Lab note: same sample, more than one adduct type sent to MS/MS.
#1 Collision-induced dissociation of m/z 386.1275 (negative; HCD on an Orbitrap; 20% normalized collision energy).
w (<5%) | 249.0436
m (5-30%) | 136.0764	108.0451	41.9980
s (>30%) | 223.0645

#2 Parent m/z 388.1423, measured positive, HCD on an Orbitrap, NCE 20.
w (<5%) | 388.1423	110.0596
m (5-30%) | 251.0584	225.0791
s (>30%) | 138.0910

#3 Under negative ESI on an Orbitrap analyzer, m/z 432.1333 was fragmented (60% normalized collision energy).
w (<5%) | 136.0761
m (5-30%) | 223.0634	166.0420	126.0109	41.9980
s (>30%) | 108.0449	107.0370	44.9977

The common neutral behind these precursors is 387.1348 from 386.1275 as [M-H]-, 387.1350 from 388.1423 as [M+H]+, 387.1351 from 432.1333 as [M+HCOO]-.
formula	C20H22ClN3O3
fragments	from the [M+HCOO]- precursor, 223.0634 C11H12ClN2O-; 108.0449 C6H6NO-; 41.9980 CNO-
smiles	CCOc1ccccc1NC(=O)NCC1CC(=O)N(c2ccc(Cl)cc2)C1
